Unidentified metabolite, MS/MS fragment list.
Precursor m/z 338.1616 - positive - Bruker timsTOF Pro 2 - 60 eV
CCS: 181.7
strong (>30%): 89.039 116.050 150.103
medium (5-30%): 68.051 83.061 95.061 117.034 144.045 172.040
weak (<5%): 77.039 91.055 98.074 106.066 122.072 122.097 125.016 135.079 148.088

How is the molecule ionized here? [M+H]+
Monoisotopic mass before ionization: 337.1539
Parent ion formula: C18H20N5O2+
Q: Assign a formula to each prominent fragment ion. 150.103 C8H12N3+, 144.045 C9H6NO+, 116.050 C8H6N+, 95.061 C5H7N2+, 68.051 C4H6N+
What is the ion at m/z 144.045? C9H6NO+
Lost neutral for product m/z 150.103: C10H8N2O2
Molecular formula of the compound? C18H19N5O2
double_bond_equivalents: 12
Contained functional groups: amide; benzene ring
Structure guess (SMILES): CCc1nc2n(n1)CCCC2NC(=O)c1ocnc1-c1ccccc1
